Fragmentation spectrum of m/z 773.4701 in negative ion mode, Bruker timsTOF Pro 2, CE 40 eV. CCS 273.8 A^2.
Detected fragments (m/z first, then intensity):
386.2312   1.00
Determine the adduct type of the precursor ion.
[2M-H]-
What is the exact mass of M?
387.2383
Formula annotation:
C19H29N7O2
